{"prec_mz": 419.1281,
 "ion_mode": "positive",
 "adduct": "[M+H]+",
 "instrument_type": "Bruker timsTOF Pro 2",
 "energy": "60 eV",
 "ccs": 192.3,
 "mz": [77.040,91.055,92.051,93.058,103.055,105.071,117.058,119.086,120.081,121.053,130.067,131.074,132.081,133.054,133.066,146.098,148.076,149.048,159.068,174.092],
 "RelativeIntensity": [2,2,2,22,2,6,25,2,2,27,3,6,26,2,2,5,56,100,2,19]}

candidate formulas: C19H20FN4O4P (+0.5 ppm), C20H22N2O6S (+2.3 ppm), C16H24ClFN6S2 (+7.6 ppm); 219 CHNOPSFCl formulas within 10 ppm
formula: C20H22N2O6S
fragments: 149.048 C8H7NO2+, 148.076 C9H10NO+, 132.081 C9H10N+, 121.053 C7H7NO+, 117.058 C8H7N+
rdbe: 11
smiles: COC(=O)c1ccc(C)c(NS(=O)(=O)c2ccc3c(c2)CC(C)N3C(C)=O)c1O
